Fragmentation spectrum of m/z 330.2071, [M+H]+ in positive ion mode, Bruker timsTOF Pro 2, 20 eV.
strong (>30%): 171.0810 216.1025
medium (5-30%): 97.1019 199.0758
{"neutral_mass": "329.1991", "precursor_ion": "C20H28NO3+", "fragments": "216.1025 C13H14NO2+; 199.0758 C13H11O2+; 171.0810 C12H11O+; 97.1019 C7H13+", "formula": "C20H27NO3", "rdbe": "8", "groups": "amide, alcohol, benzene ring", "smiles": "CCC(CC)(CCO)NC(=O)C(C)Oc1cccc2ccccc12"}
